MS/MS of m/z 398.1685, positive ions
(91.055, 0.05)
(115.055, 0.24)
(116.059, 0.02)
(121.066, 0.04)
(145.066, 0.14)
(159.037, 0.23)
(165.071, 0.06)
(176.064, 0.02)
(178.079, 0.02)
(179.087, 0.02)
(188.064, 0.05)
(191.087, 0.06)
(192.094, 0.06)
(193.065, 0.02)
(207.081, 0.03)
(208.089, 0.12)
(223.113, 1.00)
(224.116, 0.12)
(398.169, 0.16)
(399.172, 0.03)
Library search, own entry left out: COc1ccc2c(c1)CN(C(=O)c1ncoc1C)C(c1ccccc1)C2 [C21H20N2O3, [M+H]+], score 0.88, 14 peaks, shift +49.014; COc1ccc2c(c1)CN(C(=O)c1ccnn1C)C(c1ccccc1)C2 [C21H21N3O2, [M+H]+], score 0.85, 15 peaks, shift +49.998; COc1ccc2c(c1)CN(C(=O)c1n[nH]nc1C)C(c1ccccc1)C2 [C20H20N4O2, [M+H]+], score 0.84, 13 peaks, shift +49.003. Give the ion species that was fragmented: [M+H]+. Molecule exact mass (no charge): 397.1602. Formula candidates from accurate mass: C15H28ClN3O7 (-0.9 ppm), C22H21F2N3O2 (+2.6 ppm), C11H21F2N9O5 (-5.4 ppm), C14H28ClF4N3OS (+8.7 ppm); 108 CHNOPSFCl formulas within 10 ppm. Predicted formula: C22H21F2N3O2. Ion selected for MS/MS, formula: C22H22F2N3O2+. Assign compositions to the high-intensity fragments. 188.064 C7H8F2N3O+, 159.037 C6H5F2N2O+. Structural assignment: COc1ccc2c(c1)CN(C(=O)c1ccn(CC(F)F)n1)C(c1ccccc1)C2. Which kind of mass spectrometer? Bruker timsTOF Pro 2. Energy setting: 20/40/60 eV combined. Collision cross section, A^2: 193.7.
